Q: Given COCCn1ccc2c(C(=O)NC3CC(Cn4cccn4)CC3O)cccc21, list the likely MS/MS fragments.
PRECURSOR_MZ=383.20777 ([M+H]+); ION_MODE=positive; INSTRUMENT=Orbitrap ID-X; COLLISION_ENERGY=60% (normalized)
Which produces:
**MAJOR** 69.04434 79.05382 129.05684 192.10153 202.08617
**MODERATE** 95.04872 116.04907 134.05954 144.08037 159.06731 160.07524 161.04678 174.09105
**MINOR** 77.03815 131.07245 143.07265
